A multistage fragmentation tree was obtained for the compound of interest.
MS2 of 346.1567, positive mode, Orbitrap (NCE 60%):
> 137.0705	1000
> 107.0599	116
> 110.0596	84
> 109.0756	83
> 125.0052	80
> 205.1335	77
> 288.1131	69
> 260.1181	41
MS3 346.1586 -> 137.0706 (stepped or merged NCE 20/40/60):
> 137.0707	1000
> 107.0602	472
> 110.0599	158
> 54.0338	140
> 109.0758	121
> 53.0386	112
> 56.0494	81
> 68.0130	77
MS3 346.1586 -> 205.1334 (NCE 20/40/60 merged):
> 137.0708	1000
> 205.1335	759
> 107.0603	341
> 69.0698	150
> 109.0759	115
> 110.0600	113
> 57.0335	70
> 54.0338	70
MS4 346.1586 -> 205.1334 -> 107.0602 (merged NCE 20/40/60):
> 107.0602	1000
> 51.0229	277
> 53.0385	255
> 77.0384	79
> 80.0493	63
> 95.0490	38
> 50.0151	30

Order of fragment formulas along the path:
C18H24N3O2S+ -(C11H15NOS)-> C7H9N2O+
C18H24N3O2S+ -(C6H7NOS)-> C12H17N2O+ -(C6H10O)-> C6H7N2+
1. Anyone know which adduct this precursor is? [M+H]+
2. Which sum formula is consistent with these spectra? C18H23N3O2S
3. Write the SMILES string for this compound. Cc1csc(C(=O)NCc2nn(C3CCCC3)c3c2COCC3)c1
